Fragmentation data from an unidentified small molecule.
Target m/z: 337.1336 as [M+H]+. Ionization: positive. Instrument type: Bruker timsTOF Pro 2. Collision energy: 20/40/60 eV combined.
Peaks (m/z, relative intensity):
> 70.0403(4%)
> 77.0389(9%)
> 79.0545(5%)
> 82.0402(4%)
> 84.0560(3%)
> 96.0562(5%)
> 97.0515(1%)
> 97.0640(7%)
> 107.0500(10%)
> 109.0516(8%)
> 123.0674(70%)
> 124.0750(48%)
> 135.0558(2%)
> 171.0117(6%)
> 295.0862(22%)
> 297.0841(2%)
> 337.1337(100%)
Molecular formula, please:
C15H20N4O3S
Q: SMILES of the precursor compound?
Cc1cc(S(=O)(=O)N2CCCn3ncnc32)ccc1OC(C)C
